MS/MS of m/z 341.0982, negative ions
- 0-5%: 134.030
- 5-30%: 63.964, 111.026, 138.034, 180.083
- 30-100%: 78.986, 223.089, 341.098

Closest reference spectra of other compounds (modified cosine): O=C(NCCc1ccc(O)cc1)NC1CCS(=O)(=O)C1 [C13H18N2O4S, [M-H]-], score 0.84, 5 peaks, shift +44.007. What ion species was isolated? [M-H]-. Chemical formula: C15H19FN2O4S. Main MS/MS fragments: 223.089 C11H12FN2O2-; 180.083 C10H11FNO-; 134.030 C4H8NO2S-; 111.026 C6H4FO-; 78.986 CH3O2S-; 63.964 O2S-. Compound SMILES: C1COc2ccc(F)cc2C(NC(=O)NC2CCS(=O)(=O)C2)C1. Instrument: Bruker timsTOF Pro 2. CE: 20/40/60 eV combined. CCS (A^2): 180.6.
